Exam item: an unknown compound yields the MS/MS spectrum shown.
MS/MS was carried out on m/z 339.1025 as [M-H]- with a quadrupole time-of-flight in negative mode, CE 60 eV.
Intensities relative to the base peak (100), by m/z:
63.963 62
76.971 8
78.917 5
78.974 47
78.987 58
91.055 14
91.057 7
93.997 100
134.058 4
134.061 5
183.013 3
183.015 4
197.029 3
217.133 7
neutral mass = 340.1093
precursor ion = C15H19N2O5S-
fragments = 93.997 CH4NO2S-, 78.987 CH3O2S-, 63.963 O2S-
formula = C15H20N2O5S
rdbe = 7
groups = carboxylic acid; amide; sulfonamide; benzene ring; pyrrolidine
smiles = Cc1cc(C(=O)O)cc(C(=O)NCC2CCN(S(C)(=O)=O)C2)c1
